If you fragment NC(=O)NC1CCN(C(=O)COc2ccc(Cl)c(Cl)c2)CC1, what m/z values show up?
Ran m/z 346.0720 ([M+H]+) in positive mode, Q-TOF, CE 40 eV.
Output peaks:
82.0651 / 370 <C5H8N+>
83.0733 / 338 <C5H9N+>
84.0815 / 311 <C5H10N+>
111.0558 / 327 <C5H7N2O+>
126.0923 / 999 <C7H12NO+>
139.0876 / 788 <C7H11N2O+>
174.9724 / 787 <C7H5Cl2O+>
